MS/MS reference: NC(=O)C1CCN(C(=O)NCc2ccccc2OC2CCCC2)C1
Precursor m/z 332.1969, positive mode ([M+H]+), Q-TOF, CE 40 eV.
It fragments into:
| m/z | rel. int. | ion |
|---|---|---|
| 107.0494 | 100 | C7H7O+ |
| 141.0663 | 24 | C6H9N2O2+ |
| 98.0603 | 22 | C5H8NO+ |
| 124.0394 | 11 | C6H6NO2+ |
| 77.0389 | 8 | C6H5+ |
| 115.0870 | 6 | C5H11N2O+ |
| 79.0544 | 6 | C6H7+ |
| 86.0600 | 4 | C4H8NO+ |
| 70.0653 | 3 | C4H8N+ |
| 158.0932 | 3 | C6H12N3O2+ |
